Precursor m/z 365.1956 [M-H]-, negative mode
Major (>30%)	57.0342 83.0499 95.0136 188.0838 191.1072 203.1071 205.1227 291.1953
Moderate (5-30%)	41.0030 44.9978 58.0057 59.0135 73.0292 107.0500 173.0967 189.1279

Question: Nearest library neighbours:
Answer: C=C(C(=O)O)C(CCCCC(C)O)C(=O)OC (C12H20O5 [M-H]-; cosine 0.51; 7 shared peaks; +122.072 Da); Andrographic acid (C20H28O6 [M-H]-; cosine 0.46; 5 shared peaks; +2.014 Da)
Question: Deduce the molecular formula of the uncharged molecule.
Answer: C20H30O6
Question: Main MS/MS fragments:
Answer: 291.1953 C18H27O3-, 205.1227 C13H17O2-, 203.1071 C13H15O2-, 191.1072 C12H15O2-, 188.0838 C12H12O2-, 95.0136 C5H3O2-, 83.0499 C5H7O-, 57.0342 C3H5O-
Question: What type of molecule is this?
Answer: Furanones
Question: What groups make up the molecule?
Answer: lactone; alcohol; epoxide
Question: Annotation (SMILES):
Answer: CC1CCC2(C)C(CC(O)C(O)C23CO3)C1(C)CCC1=CC(=O)OC1O
Question: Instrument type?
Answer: Orbitrap ID-X
Question: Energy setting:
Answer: 60% (normalized)
